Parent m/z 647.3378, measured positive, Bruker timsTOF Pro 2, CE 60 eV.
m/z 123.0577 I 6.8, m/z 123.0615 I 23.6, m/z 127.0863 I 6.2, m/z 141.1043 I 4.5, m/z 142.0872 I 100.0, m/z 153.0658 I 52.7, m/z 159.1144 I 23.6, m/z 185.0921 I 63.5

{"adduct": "[2M+H]+", "formula": "C16H22FN3O3", "fragments": "185.0921 C8H13N2O3+, 159.1144 C7H15N2O2+, 153.0658 C7H9N2O2+, 142.0872 C7H12NO2+, 127.0863 C6H11N2O+", "rdbe": "7", "smiles": "COC(=O)N1CCCC(NC(=O)NC(C)c2ccc(F)cc2)C1"}
